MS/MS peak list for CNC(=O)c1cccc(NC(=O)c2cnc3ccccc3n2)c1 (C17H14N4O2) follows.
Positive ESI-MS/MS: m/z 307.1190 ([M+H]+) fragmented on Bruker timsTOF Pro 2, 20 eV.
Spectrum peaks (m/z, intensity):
120.0452	36
129.0454	387
133.0767	135
157.0403	99
276.0774	999
289.1093	237
307.1195	201
